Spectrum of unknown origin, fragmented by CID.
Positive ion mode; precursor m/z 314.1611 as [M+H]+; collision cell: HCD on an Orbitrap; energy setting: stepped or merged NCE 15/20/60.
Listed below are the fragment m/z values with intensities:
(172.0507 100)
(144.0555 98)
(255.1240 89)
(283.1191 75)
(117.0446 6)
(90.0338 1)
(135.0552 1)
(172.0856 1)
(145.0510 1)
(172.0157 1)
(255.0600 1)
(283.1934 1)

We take [M+H]+, so the intact neutral weighs 314.1611 - 1.0073 = 313.1538 Da.
13 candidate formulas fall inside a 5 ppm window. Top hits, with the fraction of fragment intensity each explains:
C16H19N5O2 -0.2 ppm, 99%
C8H21ClFN9O -1.1 ppm, 71%
C11H20ClN9 +2.6 ppm, 73%
C13H20FN5O3 -3.8 ppm, 46%
We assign C16H19N5O2, which fits the MS/MS peaks best (-0.2 ppm; RDBE = 10).
Assign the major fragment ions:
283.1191 C15H15N4O2+, loss of methylamine (CH5N)
255.1240 C14H15N4O+, loss of C2H5NO
172.0507 C9H6N3O+, loss of C7H14N2O
144.0555 C8H6N3+, loss of C8H14N2O2
Substructures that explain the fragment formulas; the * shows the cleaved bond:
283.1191 *C(=O)C1CCCCN1C(=O)c1cccc(-c2ncn[nH]2)c1
255.1240 *C1CCCCN1C(=O)c1cccc(-c2ncn[nH]2)c1
172.0507 *C(=O)c1cccc(-c2ncn[nH]2)c1
144.0555 *c1cccc(-c2ncn[nH]2)c1
Annotation: O=C(NC)C1CCCCN1C(=O)c1cccc(-c2ncn[nH]2)c1, C16H19N5O2
